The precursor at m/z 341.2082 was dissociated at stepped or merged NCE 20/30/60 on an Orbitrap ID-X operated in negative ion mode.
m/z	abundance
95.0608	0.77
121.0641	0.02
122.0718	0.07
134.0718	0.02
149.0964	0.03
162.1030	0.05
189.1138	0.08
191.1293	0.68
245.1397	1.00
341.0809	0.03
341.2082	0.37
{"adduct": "[M-H]-", "formula": "C18H26N6O", "name": "1-[3-(5-CYCLOPROPYL-4H-1,2,4-TRIAZOL-3-YL)PIPERIDIN-1-YL]-3-(3,5-DIMETHYL-1H-PYRAZOL-1-YL)PROPAN-1-ONE", "smiles": "Cc1cc(C)n(CCC(=O)N2CCCC(c3n[nH]c(C4CC4)n3)C2)n1"}
